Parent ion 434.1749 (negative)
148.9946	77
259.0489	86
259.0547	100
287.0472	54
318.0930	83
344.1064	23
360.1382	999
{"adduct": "[M+HCOO]-", "neutral_mass": "389.1773", "formula": "C20H27N3O3S", "fragments": "360.1382 C18H22N3O3S-, 318.0930 C15H16N3O3S-, 259.0547 C13H11N2O2S-, 148.9946 C7H3NOS-", "smiles": "O=C(C1CCN(C(=O)c2ccc3c(c2)NC(=O)CCS3)CC1)N(C)C(C)C", "instrument": "Bruker timsTOF Pro 2", "collision_energy": "60 eV", "ccs": "287.7"}
